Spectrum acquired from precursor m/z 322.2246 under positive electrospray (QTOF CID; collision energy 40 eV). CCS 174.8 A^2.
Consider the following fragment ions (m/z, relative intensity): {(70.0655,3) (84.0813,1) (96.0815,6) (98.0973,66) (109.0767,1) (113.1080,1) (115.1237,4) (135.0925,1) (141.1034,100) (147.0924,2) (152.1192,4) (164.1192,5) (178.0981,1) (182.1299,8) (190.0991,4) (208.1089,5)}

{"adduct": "[M+H]+", "neutral_mass": "321.2165", "candidate_formulas": "C16H27N5O2 (+2.6 ppm), C11H28ClN9 (+5.3 ppm), C11H25F2N9 (-8.6 ppm), C21H27N3 (-9.9 ppm); 10 CHNOPSFCl formulas within 10 ppm", "formula": "C16H27N5O2", "fragments": "208.1089 C10H14N3O2+, 190.0991 C10H12N3O+, 182.1299 C9H16N3O+, 164.1192 C9H14N3+, 141.1034 C7H13N2O+, 115.1237 C6H15N2+, 98.0973 C6H12N+, 96.0815 C6H10N+", "diagnostic_ions": "70.0655 = pyrrolinium (proline/pyrrolidine immonium)", "rdbe": "6", "smiles": "Cc1c(C2OCCC2NC(=O)NCC2CCCN2C)cnn1C", "name": "1-[(2R,3S)-2-(1,5-dimethyl-1H-pyrazol-4-yl)oxolan-3-yl]-3-[(1-methylpyrrolidin-2-yl)methyl]urea"}
